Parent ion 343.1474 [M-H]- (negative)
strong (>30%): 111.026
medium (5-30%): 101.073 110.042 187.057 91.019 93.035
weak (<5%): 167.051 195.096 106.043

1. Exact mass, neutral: 344.1536
2. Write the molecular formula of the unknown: C19H21FN2O3
3. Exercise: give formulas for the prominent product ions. 187.057 C12H8FO-, 111.026 C6H4FO-, 101.073 C4H9N2O-
4. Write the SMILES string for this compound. CC(=O)NC(C)(C)C(=O)NCc1ccccc1Oc1ccccc1F
5. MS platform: Bruker timsTOF Pro 2
6. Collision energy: 60 eV
7. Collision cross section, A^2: 185.7
